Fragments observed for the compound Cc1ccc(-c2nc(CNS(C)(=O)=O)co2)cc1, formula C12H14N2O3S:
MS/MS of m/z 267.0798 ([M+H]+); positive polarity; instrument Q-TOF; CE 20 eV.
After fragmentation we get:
117.0704:53 144.0813:37[C10H10N+] 172.0762:100[C11H10NO+] 267.0803:19[C12H15N2O3S+]
CCS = 157.5
